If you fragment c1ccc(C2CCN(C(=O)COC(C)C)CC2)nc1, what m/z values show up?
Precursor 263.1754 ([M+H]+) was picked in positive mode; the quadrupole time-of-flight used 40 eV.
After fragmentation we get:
INTENSE (above 30% of base peak): [146.0971 [C10H12N+]]
MODERATE (5-30%): [117.0584 [C8H7N+]	118.0659 [C8H8N+]	131.0738 [C9H9N+]	132.0813 [C9H10N+]	161.1085 [C10H13N2+]	163.1240 [C10H15N2+]	221.1296 [C12H17N2O2+]]
